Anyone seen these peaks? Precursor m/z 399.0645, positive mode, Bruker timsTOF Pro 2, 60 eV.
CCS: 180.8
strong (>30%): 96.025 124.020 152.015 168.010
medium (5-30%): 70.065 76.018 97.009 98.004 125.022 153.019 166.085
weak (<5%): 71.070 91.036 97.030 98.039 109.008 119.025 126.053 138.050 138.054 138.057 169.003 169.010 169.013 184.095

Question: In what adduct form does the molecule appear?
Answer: [M+H]+
Question: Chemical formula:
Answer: C14H14F4N2O5S
Question: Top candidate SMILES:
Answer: CC1CN(S(=O)(=O)c2cc3oc(=O)[nH]c3cc2F)CC(CC(F)(F)F)O1
